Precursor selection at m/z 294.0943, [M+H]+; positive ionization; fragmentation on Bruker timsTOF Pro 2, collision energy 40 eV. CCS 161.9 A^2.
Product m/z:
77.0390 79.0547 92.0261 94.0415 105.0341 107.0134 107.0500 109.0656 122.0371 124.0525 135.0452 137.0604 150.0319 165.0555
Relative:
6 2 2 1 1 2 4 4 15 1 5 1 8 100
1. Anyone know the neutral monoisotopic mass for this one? 293.0863
2. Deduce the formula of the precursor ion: C15H14F2NO3+
3. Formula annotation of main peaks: 165.0555 C9H9O3+; 77.0390 C6H5+
4. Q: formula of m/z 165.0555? C9H9O3+
5. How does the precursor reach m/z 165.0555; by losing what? C6H5F2N
6. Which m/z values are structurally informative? 77.0390 = phenyl
7. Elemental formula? C15H13F2NO3
8. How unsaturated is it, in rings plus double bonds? 9
9. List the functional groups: amide, methoxy, benzene ring, aryl fluoride
10. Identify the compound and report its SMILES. COc1ccc(OC)c(C(=O)Nc2cc(F)ccc2F)c1
